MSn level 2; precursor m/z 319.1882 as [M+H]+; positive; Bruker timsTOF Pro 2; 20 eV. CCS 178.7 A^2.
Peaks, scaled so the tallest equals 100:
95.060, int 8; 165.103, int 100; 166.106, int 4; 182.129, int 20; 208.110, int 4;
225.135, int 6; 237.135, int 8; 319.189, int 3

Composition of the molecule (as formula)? C15H22N6O2. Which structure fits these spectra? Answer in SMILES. Cc1n[nH]cc1CNC(=O)NC1CCCOC1c1cnn(C)c1.
